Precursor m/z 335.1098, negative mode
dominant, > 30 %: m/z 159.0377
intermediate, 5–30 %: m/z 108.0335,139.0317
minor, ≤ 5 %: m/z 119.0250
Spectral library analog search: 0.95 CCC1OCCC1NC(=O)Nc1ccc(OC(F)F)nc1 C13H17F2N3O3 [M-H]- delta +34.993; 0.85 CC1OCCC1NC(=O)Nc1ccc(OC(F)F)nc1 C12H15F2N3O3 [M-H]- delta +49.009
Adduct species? [M+Cl]-
So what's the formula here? C13H18F2N4O2
Best-matching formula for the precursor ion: C13H18ClF2N4O2-
Top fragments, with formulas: 159.0377 C6H5F2N2O-; 139.0317 C6H4FN2O-; 119.0250 C6H3N2O-
For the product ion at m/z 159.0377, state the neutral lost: C7H13ClN2O
List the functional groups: secondary amine; urea; pyridine; pyrrolidine
Which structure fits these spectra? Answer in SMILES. CC1(C)NCCC1NC(=O)Nc1ccc(OC(F)F)nc1
MS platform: Bruker timsTOF Pro 2
CE: 40 eV
CCS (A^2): 256.7
